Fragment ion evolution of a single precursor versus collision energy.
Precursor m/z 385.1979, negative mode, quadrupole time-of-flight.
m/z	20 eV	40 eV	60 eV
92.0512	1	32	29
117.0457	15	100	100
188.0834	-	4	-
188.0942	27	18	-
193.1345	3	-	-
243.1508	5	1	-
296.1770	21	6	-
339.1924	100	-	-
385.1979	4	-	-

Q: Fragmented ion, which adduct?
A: [M+HCOO]-
Q: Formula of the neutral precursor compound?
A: C18H24N6O
Q: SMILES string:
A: CC(NC(=O)NCCC1=CCCCC1)c1nnnn1-c1ccccc1
